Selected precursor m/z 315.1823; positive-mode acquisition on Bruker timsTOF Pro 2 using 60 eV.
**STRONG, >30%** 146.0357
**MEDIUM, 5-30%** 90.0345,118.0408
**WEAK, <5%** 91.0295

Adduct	[M+H]+
Neutral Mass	314.1743
Formula	C17H22N4O2
Precursor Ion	C17H23N4O2+
Fragments	146.0357 C7H4N3O+; 118.0408 C6H4N3+; 90.0345 C6H4N+
Groups	amide; pyrazole
Smiles	O=C(c1cnn2ncccc12)N(CC1CCCO1)C1CCCC1
